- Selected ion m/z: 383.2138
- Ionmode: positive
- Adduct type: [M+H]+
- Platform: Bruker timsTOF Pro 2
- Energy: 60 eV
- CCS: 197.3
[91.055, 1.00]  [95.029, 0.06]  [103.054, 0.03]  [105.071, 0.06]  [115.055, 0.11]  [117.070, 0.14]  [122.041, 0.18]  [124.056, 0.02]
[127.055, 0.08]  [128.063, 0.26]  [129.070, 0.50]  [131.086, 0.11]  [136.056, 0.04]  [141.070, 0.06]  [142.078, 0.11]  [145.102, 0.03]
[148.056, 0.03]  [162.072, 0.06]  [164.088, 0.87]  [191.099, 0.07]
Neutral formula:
C23H27FN2O2
Can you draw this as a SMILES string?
O=C1C(NCC2(c3ccccc3)CCOCC2)CCCN1c1cccc(F)c1
Identified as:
1-(3-fluorophenyl)-3-{[(4-phenyloxan-4-yl)methyl]amino}piperidin-2-one
